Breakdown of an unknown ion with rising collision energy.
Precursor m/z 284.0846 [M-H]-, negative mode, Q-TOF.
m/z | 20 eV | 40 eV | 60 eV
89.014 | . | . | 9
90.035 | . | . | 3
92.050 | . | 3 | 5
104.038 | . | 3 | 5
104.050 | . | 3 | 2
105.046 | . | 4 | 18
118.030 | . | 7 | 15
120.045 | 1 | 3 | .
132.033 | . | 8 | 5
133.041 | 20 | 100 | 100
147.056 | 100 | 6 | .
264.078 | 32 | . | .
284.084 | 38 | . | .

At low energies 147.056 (C8H7N2O-) dominates the spectrum; 133.041 (C7H5N2O-) does so at high energies.
What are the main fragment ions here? 264.078 C15H10N3O2-, 147.056 C8H7N2O-, 133.041 C7H5N2O-, 118.030 C7H4NO-, 105.046 C6H5N2-
Which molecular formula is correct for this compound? C15H12FN3O2
Structure, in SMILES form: Cc1ccn(CC(=O)Nc2ccccc2F)c(=O)c1C#N
